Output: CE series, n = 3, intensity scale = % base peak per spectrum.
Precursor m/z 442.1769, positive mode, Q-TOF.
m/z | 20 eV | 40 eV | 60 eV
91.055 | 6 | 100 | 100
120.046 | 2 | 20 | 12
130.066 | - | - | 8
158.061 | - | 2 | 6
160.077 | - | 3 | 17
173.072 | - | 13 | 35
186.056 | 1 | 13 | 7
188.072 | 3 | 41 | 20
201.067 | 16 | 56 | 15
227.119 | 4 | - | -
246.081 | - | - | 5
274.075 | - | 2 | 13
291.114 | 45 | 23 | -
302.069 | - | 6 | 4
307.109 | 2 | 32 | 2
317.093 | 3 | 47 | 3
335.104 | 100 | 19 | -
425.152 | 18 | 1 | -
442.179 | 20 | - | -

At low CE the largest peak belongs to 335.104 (C19H15N2O4+); by high CE, 91.055 (C7H7+) is largest.
1. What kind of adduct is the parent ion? [M+H]+
2. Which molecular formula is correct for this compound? C26H23N3O4
3. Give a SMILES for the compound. COc1cccc(NC(=O)C23CCC(=O)N2c2ccccc2C(=O)N3Cc2ccccc2)c1
